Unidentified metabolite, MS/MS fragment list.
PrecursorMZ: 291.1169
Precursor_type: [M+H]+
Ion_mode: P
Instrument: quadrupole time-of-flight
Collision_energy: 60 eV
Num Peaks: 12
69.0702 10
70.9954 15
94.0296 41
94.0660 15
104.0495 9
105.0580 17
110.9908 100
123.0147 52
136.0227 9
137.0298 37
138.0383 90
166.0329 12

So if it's [M+H]+, the molecule itself is 291.1169 - 1.0073 = 290.1096 Da.
Formula: C15H18N2O2S, +2.5 ppm, RDBE 8 (one of 37 candidates at 10 ppm).
Which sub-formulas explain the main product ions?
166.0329 C8H8NOS+, loss of C7H11NO
138.0383 C7H8NS+, loss of C8H11NO2
137.0298 C7H7NS+, loss of C8H12NO2
136.0227 C7H6NS+, loss of C8H13NO2
123.0147 C6H5NS+, loss of C9H14NO2
110.9908 C5H3OS+, loss of C10H16N2O
94.0660 C6H8N+, loss of C9H11NO2S
69.0702 C5H9+, loss of C10H10N2O2S
Formula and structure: C15H18N2O2S; Cc1sc(-c2ccco2)nc1C(=O)N(C)C1CCCC1
